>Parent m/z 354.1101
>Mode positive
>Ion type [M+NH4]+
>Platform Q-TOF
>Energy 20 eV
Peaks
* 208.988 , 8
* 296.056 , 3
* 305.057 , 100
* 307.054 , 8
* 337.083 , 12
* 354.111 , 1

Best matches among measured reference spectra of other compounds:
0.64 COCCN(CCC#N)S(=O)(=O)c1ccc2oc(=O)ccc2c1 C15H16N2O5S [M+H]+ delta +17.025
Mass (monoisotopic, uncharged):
336.0755
Candidate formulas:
C13H15F3N2O3S (+2.2 ppm), C12H17FN2O6S (-8.5 ppm), C8H14ClFN10S (-9.9 ppm); 106 CHNOPSFCl formulas within 10 ppm
Molecular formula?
C13H15F3N2O3S
Major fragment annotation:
337.083 C13H16F3N2O3S+, 305.057 C12H12F3N2O2S+, 208.988 C7H4F3O2S+
Please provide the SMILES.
COCCN(CCC#N)S(=O)(=O)c1ccc(C(F)(F)F)cc1
So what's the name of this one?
N-(2-cyanoethyl)-N-(2-methoxyethyl)-4-(trifluoromethyl)benzene-1-sulfonamide
